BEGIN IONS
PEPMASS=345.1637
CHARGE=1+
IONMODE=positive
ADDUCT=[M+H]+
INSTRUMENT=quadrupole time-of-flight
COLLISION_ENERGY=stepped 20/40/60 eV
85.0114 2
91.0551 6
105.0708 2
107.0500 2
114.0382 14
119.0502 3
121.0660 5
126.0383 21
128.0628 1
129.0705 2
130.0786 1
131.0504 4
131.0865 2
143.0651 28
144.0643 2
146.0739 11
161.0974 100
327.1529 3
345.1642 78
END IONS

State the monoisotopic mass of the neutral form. 344.1558
State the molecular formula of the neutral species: C19H24N2O2S
Elucidated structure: COc1ccc2c(c1)CCCC2CC(=O)NCCc1csc(C)n1
Any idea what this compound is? 2-(6-methoxy-1,2,3,4-tetrahydronaphthalen-1-yl)-N-[2-(2-methyl-1,3-thiazol-4-yl)ethyl]acetamide
